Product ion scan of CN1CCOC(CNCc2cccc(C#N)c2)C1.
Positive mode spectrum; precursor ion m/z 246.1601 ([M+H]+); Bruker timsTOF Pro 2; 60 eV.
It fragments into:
63.023/0.03
70.065/0.03 [C4H8N+]
72.081/0.04 [C4H10N+]
82.065/0.02 [C5H8N+]
88.075/0.04 [C4H10NO+]
89.039/0.96 [C7H5+]
90.034/0.08
116.050/1.00 [C8H6N+]
CCS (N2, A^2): 156.1
